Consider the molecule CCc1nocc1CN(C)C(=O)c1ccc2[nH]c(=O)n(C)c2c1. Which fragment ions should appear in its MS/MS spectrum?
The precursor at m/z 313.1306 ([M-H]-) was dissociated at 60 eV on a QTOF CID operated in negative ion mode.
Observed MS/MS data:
30-100%	146.0487 [C8H6N2O-],172.0518 [C9H6N3O-],187.0384,202.0615 [C10H8N3O2-]
5-30%	84.0458 [C4H6NO-],131.0253 [C7H3N2O-],132.0325 [C7H4N2O-],157.0289
0-5%	68.0140 [C3H2NO-],96.0458 [C5H6NO-],145.0409 [C8H5N2O-],175.0529 [C9H7N2O2-],186.0669 [C10H8N3O-],189.0541,198.0321,213.0652
CCS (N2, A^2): 265.6
